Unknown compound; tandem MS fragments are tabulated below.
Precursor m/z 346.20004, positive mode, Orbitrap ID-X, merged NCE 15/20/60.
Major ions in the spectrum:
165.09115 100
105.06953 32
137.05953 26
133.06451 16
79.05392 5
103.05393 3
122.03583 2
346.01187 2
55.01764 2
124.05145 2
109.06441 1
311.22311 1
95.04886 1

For [M+NH4]+ the neutral molecule weighs 346.20004 - 18.0338 = 328.1662.
The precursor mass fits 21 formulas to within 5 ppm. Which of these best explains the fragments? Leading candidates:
C18H23F3O2 +3.7 ppm, 99%
C20H24O4 -3.8 ppm, 99%
C16H20N6O2 +4.4 ppm, 99%
Coverage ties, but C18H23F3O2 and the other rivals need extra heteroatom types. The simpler C20H24O4 is right (-3.8 ppm; RDBE 9).
Fragment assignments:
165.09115 C10H13O2+, loss of C10H15NO2
137.05953 C8H9O2+, loss of C12H19NO2
133.06451 C9H9O+, loss of C11H19NO3
105.06953 C8H9+, loss of C12H19NO4
79.05392 C6H7+, loss of C14H21NO4
Substructures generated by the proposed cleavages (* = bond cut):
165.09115 *C(C)Cc1ccc(O)c(OC)c1
137.05953 *Cc1ccc(O)c(OC)c1
Conclusion: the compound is C=CCc1ccc(OC(C)Cc2ccc(O)c(OC)c2)c(OC)c1, formula C20H24O4.
